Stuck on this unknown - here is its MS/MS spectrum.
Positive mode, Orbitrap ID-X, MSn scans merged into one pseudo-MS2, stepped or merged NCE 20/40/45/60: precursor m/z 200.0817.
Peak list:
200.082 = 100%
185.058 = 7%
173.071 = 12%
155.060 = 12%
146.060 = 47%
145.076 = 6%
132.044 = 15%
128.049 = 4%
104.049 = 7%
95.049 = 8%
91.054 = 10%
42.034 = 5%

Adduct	[M+H-H2O]+
Formula	C11H11N3O2
Smiles	Cn1cc(Nc2ccccc2)c(C(=O)O)n1
Name	1-methyl-4-(phenylamino)-1H-pyrazole-3-carboxylic acid
